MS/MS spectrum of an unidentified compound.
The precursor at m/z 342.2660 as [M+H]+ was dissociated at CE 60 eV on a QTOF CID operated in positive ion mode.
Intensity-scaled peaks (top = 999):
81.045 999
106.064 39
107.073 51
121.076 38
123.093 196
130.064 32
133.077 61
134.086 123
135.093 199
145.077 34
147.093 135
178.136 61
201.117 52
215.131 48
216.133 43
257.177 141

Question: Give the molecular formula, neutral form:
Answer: C20H31N5
Question: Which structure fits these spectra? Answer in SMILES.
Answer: CC(C)N1CCN(c2cccc(NCc3cnn(C(C)C)c3)c2)CC1
